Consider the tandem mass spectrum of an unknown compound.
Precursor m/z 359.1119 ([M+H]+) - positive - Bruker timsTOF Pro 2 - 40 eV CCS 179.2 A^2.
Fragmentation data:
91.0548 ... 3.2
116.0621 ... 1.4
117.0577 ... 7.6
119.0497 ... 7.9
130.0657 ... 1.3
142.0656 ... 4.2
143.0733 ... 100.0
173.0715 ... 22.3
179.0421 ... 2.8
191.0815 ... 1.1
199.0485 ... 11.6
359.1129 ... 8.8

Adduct [M+H]+ -> M = 359.1119 - 1.0073 = 358.1046 Da
Note: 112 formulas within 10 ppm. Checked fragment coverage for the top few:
C14H19ClN4O5 +0.6 ppm, 100%
C13H19N4O6P +1.1 ppm, 100%
C18H13F3N4O +1.3 ppm, 100%
C16H10N10O +2.0 ppm, 100%
C16H18N6S2 +3.3 ppm, 100%
C16H10N10O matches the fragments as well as C18H13F3N4O; still, the formula is C18H13F3N4O (+1.3 ppm, RDBE 13).
Fragment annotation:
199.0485 C9H6F3N2+, loss of C9H8N2O
173.0715 C10H9N2O+, loss of C8H5F3N2
Taken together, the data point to 1-{[5-(4-methylphenyl)-1,2,4-oxadiazol-3-yl]methyl}-2-(trifluoromethyl)-1H-1,3-benzodiazole (C18H13F3N4O; Cc1ccc(-c2nc(Cn3c(C(F)(F)F)nc4ccccc43)no2)cc1).
